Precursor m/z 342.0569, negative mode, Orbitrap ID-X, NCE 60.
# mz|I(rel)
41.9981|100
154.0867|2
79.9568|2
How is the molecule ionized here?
[M-H]-
What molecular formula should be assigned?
C15H18ClNO4S
Main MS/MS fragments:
41.9981 CNO-
Any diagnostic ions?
41.9981 = cyanate
Structure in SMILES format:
C1CC2OC1CC2(C)C(=O)NS(=O)(=O)Cc1cccc(Cl)c1
